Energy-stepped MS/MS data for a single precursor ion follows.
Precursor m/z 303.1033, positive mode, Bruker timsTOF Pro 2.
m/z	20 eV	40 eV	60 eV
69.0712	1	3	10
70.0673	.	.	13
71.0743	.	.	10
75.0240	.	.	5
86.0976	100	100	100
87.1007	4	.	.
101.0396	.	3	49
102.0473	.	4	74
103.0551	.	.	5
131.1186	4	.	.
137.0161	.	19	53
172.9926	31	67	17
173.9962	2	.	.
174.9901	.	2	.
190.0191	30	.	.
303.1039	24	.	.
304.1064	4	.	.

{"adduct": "[M+H]+", "fragments": "190.0191 C8H10Cl2N+, 172.9926 C8H7Cl2+, 137.0161 C8H6Cl+, 102.0473 C8H6+, 101.0396 C8H5+, 86.0976 C5H12N+, 70.0673 C4H8N+", "formula": "C14H20Cl2N2O", "smiles": "CC(NC(=O)C(N)C(C)(C)C)c1cccc(Cl)c1Cl", "name": "(2S)-2-amino-N-[1-(2,3-dichlorophenyl)ethyl]-3,3-dimethylbutanamide"}
